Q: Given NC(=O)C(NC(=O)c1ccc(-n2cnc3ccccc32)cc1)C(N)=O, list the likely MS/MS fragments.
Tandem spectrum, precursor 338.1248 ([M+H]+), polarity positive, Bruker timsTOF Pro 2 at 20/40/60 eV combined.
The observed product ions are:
114.0343 = 21
193.0764 = 41
194.0844 = 97
232.0869 = 19
239.0847 = 19
248.0825 = 76
250.0975 = 47
293.1035 = 72
295.1185 = 23
304.0722 = 89
321.0979 = 22
338.1254 = 100
